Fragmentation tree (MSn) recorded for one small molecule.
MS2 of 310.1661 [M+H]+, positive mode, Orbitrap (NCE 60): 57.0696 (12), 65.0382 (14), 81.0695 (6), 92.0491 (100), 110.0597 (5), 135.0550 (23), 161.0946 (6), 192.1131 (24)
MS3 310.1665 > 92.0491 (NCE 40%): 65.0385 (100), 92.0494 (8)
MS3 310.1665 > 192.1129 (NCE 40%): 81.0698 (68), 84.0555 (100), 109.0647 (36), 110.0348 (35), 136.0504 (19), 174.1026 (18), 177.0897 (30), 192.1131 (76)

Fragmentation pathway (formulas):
C17H20N5O+ -(C11H14N4O)-> C6H6N+
FORMULA: C17H19N5O
SMILES: N(Cc1cccnc1)C(=O)c1cc(C(C)(C)C)n2nccc2n1
NAME: 7-TERT-BUTYL-N-[(PYRIDIN-3-YL)METHYL]PYRAZOLO[1,5-A]PYRIMIDINE-5-CARBOXAMIDE
